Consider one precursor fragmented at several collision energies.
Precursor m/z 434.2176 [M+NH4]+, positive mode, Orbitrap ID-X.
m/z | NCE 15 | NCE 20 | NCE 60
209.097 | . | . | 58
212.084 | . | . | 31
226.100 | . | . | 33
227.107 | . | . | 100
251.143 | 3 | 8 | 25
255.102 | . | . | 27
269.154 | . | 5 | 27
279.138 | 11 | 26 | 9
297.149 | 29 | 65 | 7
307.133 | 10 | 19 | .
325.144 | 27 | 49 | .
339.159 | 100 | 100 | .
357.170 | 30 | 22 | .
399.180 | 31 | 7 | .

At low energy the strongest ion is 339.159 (C21H23O4+), but at high energy 227.107 (C15H15O2+) outgrows it.
Question: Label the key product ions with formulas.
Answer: 399.180 C23H27O6+, 357.170 C21H25O5+, 339.159 C21H23O4+, 325.144 C20H21O4+, 307.133 C20H19O3+, 297.149 C19H21O3+, 279.138 C19H19O2+, 269.154 C18H21O2+
Question: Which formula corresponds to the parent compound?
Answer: C23H28O7
Question: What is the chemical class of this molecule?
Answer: Steroids and steroid derivatives
Question: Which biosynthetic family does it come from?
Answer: Terpenoids; Diterpenoids
Question: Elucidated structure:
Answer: COC(=O)C1(C)C(=O)C=CC2(C)c3c(O)cc(C(C)C)cc3C(O)C(OC(C)=O)C12
Question: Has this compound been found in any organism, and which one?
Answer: Leonurus sibiricus, Chaiturus marrubiastrum
